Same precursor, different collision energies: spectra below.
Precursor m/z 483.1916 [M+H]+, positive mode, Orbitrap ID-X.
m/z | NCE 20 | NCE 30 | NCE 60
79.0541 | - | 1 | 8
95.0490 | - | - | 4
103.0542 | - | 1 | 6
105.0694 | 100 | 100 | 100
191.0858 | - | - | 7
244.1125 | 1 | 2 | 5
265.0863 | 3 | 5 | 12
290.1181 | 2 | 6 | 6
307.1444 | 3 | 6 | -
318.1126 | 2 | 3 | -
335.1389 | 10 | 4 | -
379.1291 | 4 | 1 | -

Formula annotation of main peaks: 105.0694 C8H9+. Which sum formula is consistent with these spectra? C29H26N2O5. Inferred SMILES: Cc1noc(-c2ccc(-c3ccc(C4(C(=O)O)CC4)cc3)cc2)c1NC(=O)OC(C)c1ccccc1.
